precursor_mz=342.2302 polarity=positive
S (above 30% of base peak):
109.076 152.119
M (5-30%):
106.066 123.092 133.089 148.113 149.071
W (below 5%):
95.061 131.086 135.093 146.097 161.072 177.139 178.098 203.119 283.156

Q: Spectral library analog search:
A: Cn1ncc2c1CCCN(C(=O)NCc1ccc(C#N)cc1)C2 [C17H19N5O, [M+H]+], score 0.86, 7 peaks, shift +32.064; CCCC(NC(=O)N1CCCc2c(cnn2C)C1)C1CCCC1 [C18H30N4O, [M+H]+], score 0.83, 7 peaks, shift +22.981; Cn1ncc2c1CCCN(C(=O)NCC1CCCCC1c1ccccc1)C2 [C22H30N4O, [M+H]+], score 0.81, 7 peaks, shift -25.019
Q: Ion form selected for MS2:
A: [M+H]+
Q: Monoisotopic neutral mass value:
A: 341.2216
Q: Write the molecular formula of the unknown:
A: C19H27N5O
Q: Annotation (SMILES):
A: CC(C)Nc1cccc(CNC(=O)N2CCCc3c(cnn3C)C2)c1
Q: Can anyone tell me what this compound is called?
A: 1-methyl-N-({3-[(propan-2-yl)amino]phenyl}methyl)-1H,4H,5H,6H,7H,8H-pyrazolo[4,3-c]azepine-5-carboxamide
Q: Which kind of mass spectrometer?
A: Bruker timsTOF Pro 2
Q: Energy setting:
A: 40 eV
Q: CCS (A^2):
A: 175.7
